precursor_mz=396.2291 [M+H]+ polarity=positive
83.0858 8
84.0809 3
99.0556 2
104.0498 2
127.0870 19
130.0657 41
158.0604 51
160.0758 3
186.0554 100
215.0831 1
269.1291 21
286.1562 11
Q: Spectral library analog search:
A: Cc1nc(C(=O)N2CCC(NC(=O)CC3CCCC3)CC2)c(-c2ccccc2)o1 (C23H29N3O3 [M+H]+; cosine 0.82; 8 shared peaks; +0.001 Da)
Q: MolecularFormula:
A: C23H29N3O3
Q: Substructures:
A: amide, benzene ring, piperidine
Q: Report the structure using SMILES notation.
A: Cc1nc(-c2ccccc2)oc1C(=O)N1CCC(NC(=O)CC2CCCC2)CC1
Q: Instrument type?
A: Bruker timsTOF Pro 2
Q: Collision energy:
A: 40 eV
Q: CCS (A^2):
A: 199.2
